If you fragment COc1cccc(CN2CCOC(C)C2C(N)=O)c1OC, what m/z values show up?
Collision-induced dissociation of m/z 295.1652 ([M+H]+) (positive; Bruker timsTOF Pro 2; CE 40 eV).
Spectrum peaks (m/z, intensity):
91.0547 149 / 121.0655 21 / 123.0810 24 / 135.0448 169 / 136.0526 1000 / 151.0761 75
CCS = 163.7
